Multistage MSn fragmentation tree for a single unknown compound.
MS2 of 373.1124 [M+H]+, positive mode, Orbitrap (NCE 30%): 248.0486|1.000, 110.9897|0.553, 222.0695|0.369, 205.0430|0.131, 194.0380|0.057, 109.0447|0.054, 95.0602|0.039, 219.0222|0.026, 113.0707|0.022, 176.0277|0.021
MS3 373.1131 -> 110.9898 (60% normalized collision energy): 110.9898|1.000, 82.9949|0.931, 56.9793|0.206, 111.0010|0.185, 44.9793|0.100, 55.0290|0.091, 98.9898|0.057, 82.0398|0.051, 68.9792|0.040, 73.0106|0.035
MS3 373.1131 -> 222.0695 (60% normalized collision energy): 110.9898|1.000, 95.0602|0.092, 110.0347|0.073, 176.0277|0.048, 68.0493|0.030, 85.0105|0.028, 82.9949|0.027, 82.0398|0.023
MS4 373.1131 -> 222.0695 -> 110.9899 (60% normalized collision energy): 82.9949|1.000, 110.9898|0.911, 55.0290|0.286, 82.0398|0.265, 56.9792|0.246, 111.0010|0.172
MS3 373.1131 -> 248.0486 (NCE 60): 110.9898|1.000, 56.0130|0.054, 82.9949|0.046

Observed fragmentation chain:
C18H18FN4O2S+ -(C8H6FNO)-> C10H12N3OS+
C18H18FN4O2S+ -(C7H8FN)-> C11H10N3O2S+
{"formula": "C18H17FN4O2S", "smiles": "C1CC(c2noc(-c3cccs3)n2)CN1C(=O)NCc1cccc(F)c1"}
